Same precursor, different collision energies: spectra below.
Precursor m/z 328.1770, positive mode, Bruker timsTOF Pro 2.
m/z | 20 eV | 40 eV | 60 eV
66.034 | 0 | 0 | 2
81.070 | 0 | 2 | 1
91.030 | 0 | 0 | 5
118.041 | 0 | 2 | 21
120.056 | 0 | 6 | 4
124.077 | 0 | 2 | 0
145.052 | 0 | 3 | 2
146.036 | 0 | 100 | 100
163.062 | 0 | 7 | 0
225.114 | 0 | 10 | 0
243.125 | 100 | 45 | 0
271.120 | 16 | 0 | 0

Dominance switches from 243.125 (C13H15N4O+) to 146.036 (C7H4N3O+) across the collision energy range.
Adduct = [M+H]+
Formula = C17H21N5O2
Smiles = C=CCNC(=O)C1(NC(=O)c2cn3cccnc3n2)CCCCC1
